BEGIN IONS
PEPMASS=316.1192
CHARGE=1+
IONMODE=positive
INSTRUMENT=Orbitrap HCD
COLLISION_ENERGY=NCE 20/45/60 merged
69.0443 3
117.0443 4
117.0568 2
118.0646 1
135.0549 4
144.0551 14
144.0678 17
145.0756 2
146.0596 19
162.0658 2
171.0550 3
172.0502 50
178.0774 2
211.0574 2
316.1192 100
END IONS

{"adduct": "[M+H]+", "neutral_mass": "315.1120", "candidate_formulas": "C18H13N5O (-0.3 ppm), C11H23Cl2N3O3 (+0.9 ppm), C8H19FN5O5P (+3.6 ppm); 22 CHNOPSFCl formulas within 5 ppm", "formula": "C18H13N5O", "fragments": "172.0502 C9H6N3O+; 144.0678 C9H8N2+; 144.0551 C8H6N3+", "groups": "amide, benzene ring, pyridine, pyrazole", "smiles": "n1cc(C(=O)Nc2cccc3ncccc23)ccc1-n1cccn1", "name": "6-(1H-pyrazol-1-yl)-N-(5-quinolinyl)nicotinamide"}
